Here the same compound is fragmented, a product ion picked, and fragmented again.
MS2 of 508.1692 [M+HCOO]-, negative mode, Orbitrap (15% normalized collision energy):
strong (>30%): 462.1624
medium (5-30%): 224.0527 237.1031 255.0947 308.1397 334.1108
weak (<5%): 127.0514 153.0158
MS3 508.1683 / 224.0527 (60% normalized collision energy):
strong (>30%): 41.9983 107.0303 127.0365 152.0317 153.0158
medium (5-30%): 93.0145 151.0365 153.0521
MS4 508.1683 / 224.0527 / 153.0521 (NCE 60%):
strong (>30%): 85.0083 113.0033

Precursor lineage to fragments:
C27H24F2N3O5-, minus C16H16N2O3 gives C11H8F2NO2-
Q: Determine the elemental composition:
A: C26H23F2N3O3
Q: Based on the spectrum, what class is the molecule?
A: Organic acids and derivatives > Carboxylic acids and derivatives > Amino acids, peptides, and analogues
Q: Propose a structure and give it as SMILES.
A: CC(NC(=O)Cc1cc(F)cc(F)c1)C(=O)NC1C(=O)N(C)c2ccccc2-c2ccccc21
